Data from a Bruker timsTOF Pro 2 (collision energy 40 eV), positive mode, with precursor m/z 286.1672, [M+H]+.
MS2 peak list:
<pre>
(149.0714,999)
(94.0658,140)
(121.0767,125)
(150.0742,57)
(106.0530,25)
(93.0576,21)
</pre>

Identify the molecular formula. C15H19N5O. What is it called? 6-(dimethylamino)-N-[4-(dimethylamino)pyridin-2-yl]pyridine-3-carboxamide. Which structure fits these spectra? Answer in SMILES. CN(C)c1ccnc(NC(=O)c2ccc(N(C)C)nc2)c1.
